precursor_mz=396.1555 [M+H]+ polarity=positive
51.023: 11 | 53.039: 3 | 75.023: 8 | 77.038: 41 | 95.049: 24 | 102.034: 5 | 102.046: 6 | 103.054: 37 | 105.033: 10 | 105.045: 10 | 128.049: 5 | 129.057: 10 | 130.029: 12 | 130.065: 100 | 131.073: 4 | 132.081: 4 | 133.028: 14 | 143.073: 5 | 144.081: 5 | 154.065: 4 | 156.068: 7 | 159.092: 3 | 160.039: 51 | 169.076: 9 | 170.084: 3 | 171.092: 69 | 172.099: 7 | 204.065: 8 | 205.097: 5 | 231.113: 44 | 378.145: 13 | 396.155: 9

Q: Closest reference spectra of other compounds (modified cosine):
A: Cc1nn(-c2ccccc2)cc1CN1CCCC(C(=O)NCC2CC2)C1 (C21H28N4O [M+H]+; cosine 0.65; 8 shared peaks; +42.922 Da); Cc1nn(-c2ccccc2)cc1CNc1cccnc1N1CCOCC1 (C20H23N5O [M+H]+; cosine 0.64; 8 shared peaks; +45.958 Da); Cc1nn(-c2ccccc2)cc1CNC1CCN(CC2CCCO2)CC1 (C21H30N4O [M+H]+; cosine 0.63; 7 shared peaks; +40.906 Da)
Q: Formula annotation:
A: C21H21N3O5
Q: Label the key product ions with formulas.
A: 231.113 C13H15N2O2+; 171.092 C11H11N2+; 160.039 C9H6NO2+; 130.065 C9H8N+; 77.038 C6H5+
Q: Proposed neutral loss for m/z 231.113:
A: C8H7NO3
Q: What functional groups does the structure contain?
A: lactam; imide; alcohol; aniline nitrogen; benzene ring; morpholine
Q: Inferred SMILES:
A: O=C1c2ccccc2C(=O)N1CC(O)CNc1ccc(N2CCOCC2=O)cc1
Q: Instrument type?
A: Orbitrap ID-X, MSn scans merged into one pseudo-MS2
Q: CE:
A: merged NCE 20/30/40/60
